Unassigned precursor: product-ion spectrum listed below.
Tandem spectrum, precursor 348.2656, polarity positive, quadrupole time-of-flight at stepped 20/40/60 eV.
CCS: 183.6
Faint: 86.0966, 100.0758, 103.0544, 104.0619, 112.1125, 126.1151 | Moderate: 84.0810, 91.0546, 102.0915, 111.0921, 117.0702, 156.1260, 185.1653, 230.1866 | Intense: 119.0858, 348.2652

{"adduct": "[M+H]+", "formula": "C20H33N3O2", "smiles": "CCC1CN(CC(=O)NC(C)c2ccccc2C)CCN1CC(C)O"}
